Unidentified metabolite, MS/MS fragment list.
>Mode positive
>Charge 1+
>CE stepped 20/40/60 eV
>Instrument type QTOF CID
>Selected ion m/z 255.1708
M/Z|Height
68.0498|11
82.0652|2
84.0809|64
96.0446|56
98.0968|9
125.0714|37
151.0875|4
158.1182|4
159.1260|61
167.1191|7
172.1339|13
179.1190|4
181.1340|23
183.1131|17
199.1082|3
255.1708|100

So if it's [M+H]+, the molecule itself is 255.1708 - 1.0073 = 254.1635 Da.
For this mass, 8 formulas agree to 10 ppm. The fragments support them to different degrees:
C13H22N2O3 +1.9 ppm, 100%
C7H23N6O2P +6.0 ppm, 42%
C11H19FN6 -7.9 ppm, 27%
Checked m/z 158.1182 again - fits C8H16NO2+ under C13H22N2O3, nothing fits under C7H23N6O2P.
Fragment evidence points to C13H22N2O3; deviation +1.9 ppm, 4 rings plus double bonds.
Interpreting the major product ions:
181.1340 C10H17N2O+, loss of C3H6O2
159.1260 C8H17NO2+, loss of C5H6NO
125.0714 C6H9N2O+, loss of C7H14O2
96.0446 C5H6NO+, loss of C8H17NO2
84.0809 C5H10N+, loss of C8H13NO3
Q: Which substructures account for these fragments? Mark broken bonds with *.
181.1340 *CN(Cc1cc(C)no1)CC(*)(C)C
159.1260 *N1CC(COC)OC(C)(C)C1
96.0446 *Cc1cc(C)no1
The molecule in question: 6-(methoxymethyl)-2,2-dimethyl-4-[(3-methyl-1,2-oxazol-5-yl)methyl]morpholine (C13H22N2O3), SMILES COCC1CN(Cc2cc(C)no2)CC(C)(C)O1.
